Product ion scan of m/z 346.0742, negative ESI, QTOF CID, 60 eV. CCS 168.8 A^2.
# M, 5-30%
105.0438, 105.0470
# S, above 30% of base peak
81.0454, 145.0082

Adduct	[M+Cl]-
Formula	C12H17N5O3S
Fragments	145.0082 C4H5N2O2S-; 81.0454 C4H5N2-
Name	4-{[(4R)-2-(1H-imidazol-2-yl)-4-methoxypyrrolidin-1-yl]sulfonyl}-1-methyl-1H-pyrazole
Smiles	COC1CC(c2ncc[nH]2)N(S(=O)(=O)c2cnn(C)c2)C1
